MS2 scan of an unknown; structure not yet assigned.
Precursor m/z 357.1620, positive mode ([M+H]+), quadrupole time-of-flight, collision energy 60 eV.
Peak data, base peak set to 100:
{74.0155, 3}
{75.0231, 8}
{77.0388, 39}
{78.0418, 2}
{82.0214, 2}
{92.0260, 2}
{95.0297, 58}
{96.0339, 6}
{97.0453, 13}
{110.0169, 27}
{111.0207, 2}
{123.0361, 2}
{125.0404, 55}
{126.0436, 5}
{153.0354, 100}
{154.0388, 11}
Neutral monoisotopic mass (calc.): 356.1536
Formula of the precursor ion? C20H22FN2O3+
Which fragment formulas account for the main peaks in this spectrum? 153.0354 C8H6FO2+, 125.0404 C7H6FO+, 110.0169 C6H3FO+, 97.0453 C6H6F+, 95.0297 C6H4F+, 77.0388 C6H5+, 75.0231 C6H3+, 74.0155 C6H2+
Identify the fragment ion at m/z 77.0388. C6H5+
Neutral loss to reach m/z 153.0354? C12H16N2O
Which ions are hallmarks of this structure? 77.0388 = phenyl
Which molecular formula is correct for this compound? C20H21FN2O3
double_bond_equivalents: 11
Substructures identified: amide, methoxy, benzene ring, piperidine, aryl fluoride
SMILES: COc1ccc(C(=O)N2CCCC(C(=O)Nc3ccccc3)C2)cc1F
